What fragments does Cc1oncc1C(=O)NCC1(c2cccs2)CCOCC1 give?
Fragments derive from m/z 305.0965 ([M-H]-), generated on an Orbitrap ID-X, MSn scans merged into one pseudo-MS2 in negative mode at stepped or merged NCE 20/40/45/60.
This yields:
strong (>30%): 305.0964 [C15H17N2O3S-] 82.0292 [C4H4NO-] 65.9983 [C3NO-]
medium (5-30%): 138.0433 [C6H6N2O2-] 123.0199 [C5H3N2O2-] 109.0168 [C5H3NO2-] 81.0218 [C4H3NO-]
weak (<5%): 41.9984 [CNO-]
